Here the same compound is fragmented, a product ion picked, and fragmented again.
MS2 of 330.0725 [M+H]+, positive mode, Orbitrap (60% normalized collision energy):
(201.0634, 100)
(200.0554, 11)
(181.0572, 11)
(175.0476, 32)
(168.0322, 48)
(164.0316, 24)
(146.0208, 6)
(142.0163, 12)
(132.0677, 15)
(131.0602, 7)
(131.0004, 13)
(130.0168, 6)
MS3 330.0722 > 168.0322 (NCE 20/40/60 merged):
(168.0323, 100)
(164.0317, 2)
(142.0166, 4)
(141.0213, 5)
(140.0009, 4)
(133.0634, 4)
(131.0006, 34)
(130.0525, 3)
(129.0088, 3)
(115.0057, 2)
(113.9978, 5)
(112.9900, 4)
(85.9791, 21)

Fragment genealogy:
C13H12ClF3N5+ -(C6H5F3N2)-> C7H7ClN3+
Neutral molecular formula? C13H11ClF3N5
Structural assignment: FC(F)(F)c1ccnc(N2CC(Nc3ncc(Cl)cn3)C2)c1
